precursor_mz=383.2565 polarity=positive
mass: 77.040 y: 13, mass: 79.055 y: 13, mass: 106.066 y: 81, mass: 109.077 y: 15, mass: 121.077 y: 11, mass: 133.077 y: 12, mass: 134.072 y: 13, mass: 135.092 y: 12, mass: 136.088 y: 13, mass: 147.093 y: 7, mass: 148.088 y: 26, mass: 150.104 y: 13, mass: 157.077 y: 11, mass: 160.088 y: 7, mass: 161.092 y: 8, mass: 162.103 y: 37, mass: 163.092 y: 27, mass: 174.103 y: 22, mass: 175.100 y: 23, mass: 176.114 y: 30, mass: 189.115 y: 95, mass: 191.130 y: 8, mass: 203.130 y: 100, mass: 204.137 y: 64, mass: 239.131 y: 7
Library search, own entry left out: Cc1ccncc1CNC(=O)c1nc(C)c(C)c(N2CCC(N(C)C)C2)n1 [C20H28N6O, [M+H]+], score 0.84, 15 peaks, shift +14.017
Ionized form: [M+H]+
Possible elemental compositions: C18H31FN6O2 (-0.1 ppm), C21H30N6O (+2.9 ppm), C22H35FO4 (-7.1 ppm), C14H35N6O4P (+9.1 ppm); 36 CHNOPSFCl formulas within 10 ppm
Which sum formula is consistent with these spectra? C21H30N6O
Ion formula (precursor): C21H31N6O+
Fragment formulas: 203.130 C11H15N4+, 189.115 C10H13N4+, 106.066 C7H8N+
Q: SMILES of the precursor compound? c1(C)ccc(CN(C)C(=O)c2nc(C)c(C)c(N3CCC(N(C)C)C3)n2)nc1
MS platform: Bruker timsTOF Pro 2
Collision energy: 60 eV
Collision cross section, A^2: 193.6
